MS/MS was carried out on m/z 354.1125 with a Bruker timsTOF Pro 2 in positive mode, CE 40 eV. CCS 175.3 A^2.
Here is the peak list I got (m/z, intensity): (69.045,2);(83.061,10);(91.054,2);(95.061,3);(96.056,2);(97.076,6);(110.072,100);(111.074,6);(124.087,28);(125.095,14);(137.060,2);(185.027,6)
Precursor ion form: [M+H]+
What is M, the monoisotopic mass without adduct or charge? 353.1045
Ion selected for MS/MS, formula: C15H20N3O5S+
Which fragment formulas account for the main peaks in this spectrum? 185.027 C8H9O3S+; 124.087 C6H10N3+; 110.072 C5H8N3+; 95.061 C5H7N2+; 83.061 C4H7N2+
Annotation, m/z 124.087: C6H10N3+
Mass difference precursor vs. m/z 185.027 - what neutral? C7H11N3O2
Anything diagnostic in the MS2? 91.054 = benzyl/tropylium
Empirical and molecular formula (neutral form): C15H19N3O5S
Unsaturation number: 8
Which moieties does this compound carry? carboxylic acid; methoxy; aniline nitrogen; sulfonamide; benzene ring; pyrazole
Structure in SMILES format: C(C(=O)O)c1ccc(OC)c(S(=O)(=O)N(CC)c2cnn(C)c2)c1
